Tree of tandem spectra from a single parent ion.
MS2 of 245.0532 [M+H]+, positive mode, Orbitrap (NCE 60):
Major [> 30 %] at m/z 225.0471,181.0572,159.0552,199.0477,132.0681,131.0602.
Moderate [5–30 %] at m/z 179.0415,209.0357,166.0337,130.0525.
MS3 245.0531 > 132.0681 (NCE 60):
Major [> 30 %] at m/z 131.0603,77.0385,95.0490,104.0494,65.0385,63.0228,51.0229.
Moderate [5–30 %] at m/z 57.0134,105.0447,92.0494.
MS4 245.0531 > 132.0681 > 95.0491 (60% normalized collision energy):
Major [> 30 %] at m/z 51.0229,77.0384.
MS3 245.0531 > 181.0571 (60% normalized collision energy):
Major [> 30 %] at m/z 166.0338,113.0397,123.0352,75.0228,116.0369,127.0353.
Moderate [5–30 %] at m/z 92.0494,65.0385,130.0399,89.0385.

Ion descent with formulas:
C10H8F3N2O2+ -(C2F3O2)-> C8H8N2+
C10H8F3N2O2+ -(CHFO2)-> C9H7F2N2+
Anyone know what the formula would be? C10H7F3N2O2. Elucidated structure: Cn1c(C(F)(F)F)nc2cc(C(=O)O)ccc21.
